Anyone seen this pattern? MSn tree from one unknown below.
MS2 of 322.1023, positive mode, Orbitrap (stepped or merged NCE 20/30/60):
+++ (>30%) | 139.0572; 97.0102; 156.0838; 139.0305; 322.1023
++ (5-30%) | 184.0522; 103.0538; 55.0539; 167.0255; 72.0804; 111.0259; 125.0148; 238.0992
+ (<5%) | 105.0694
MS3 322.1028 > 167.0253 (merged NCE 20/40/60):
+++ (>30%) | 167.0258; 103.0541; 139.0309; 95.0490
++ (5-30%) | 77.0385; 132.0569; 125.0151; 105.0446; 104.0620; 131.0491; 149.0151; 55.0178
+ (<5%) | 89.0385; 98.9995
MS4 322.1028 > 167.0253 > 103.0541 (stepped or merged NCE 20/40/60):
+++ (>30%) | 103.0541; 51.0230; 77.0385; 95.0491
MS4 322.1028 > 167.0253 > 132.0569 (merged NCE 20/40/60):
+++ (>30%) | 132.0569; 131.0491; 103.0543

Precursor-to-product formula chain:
C17H21ClNOS+ -(C8H13NS)-> C9H8ClO+ -(CHClO)-> C8H7+
C17H21ClNOS+ -(C8H13NS)-> C9H8ClO+ -(Cl)-> C9H8O+
adduct	[M+H]+
formula	C17H20ClNOS
smiles	CC(C)(CNC(=O)CCc1cccc(Cl)c1)c1ccsc1
